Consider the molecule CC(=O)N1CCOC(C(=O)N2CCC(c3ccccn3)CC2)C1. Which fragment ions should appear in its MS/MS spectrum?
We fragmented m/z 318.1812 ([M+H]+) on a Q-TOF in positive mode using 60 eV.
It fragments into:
mz,intensity,formula
86.0605,100,C4H8NO+
106.0655,5,C7H8N+
117.0577,23,C8H7N+
118.0649,16,C8H8N+
120.0808,4,C8H10N+
130.0654,10,C9H8N+
131.0731,16,C9H9N+
144.0813,8,C10H10N+
146.0968,63,C10H12N+
161.1079,11,C10H13N2+
163.1232,8,C10H15N2+
175.1233,3,C11H15N2+
